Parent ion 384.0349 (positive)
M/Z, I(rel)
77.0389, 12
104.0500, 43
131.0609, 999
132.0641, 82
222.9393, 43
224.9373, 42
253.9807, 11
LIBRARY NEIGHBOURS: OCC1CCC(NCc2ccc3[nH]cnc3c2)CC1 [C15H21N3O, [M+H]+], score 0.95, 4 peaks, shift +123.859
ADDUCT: [M+H]+
NEUTRAL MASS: 383.0269
FORMULA: C18H14BrN3O2
FRAGMENTS: 222.9393 C9H4BrO2+, 131.0609 C8H7N2+
SMILES: CN(Cc1nc2ccccc2[nH]1)C(=O)c1cc2cccc(Br)c2o1
INSTRUMENT: Bruker timsTOF Pro 2
COLLISION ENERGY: 40 eV
CCS: 185.1
